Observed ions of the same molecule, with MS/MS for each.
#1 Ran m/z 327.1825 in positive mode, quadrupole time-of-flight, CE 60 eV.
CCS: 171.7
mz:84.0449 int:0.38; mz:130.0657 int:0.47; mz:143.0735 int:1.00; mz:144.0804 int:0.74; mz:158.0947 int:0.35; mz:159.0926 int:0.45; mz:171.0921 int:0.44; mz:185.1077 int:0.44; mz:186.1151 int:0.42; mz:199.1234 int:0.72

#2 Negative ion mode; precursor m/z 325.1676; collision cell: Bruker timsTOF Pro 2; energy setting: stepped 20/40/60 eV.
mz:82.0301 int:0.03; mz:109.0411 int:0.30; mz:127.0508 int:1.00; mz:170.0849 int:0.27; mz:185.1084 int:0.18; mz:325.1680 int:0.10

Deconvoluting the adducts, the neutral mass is 326.1752 from 327.1825 as [M+H]+; 326.1749 from 325.1676 as [M-H]-.
Formula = C18H22N4O2
Fragments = from the [M-H]- precursor, 185.1084 C12H13N2-, 170.0849 C11H10N2-, 127.0508 C5H7N2O2-, 109.0411 C5H5N2O-
Smiles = Cc1cc(C)n(-c2ccc(CCNC(=O)C3CCC(=O)N3)cc2)n1
